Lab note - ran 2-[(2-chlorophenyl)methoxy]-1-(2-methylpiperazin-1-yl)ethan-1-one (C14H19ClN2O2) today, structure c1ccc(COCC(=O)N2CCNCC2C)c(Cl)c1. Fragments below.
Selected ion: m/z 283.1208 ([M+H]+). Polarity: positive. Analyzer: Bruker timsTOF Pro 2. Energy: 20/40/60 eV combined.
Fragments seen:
strong (>30%): 125.016 [C7H6Cl+]
medium (5-30%): 89.040 [C7H5+] 283.122 [C14H20ClN2O2+] 99.001
weak (<5%): 90.047 [C7H6+] 157.098 [C7H13N2O2+]
